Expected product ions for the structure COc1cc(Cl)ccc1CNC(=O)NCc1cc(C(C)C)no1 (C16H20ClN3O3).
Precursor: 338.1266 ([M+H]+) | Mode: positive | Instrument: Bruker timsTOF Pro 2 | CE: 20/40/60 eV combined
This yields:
mz  Height
82.0289  3
89.0390  13
91.0543  3
98.9999  6
125.0159  70
155.0264  100
167.0822  41
193.0501  18
CCS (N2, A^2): 181.8
